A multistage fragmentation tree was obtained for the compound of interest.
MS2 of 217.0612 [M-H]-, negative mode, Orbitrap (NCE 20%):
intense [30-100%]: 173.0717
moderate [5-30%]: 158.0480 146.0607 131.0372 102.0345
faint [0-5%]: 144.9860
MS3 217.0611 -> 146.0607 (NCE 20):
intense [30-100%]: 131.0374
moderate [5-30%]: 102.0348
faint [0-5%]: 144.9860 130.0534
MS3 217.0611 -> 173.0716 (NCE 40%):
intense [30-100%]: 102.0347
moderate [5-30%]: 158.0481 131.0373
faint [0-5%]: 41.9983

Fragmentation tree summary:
C11H9N2O3- -(CO2)-> C10H9N2O-
Q: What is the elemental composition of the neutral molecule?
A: C11H10N2O3
Q: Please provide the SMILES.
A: c1cccc2c(CC(=O)O)nn(C)c(=O)c12
